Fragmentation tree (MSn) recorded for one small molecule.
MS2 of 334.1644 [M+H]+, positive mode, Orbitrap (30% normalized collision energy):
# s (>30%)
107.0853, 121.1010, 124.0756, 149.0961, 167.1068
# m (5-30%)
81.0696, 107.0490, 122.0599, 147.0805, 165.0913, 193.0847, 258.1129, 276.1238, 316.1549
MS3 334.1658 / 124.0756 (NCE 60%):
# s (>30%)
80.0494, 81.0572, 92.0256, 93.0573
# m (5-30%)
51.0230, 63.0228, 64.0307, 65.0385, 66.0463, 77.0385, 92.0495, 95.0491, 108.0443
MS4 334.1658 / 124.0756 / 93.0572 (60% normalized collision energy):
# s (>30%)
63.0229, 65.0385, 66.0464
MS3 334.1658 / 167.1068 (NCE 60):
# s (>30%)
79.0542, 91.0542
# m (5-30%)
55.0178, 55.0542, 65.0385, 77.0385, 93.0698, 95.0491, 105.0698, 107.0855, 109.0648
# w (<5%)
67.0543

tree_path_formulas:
C18H24NO5+, minus C11H14O4 gives C7H10NO+, minus CH3O gives C6H7N+
C18H24NO5+, minus C8H9NO3 gives C10H15O2+
{"formula": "C18H23NO5", "class": "Anilides", "smiles": "COc1ccc(NC(=O)C2CC(=O)OC23CCOC(C)(C)C3)cc1"}
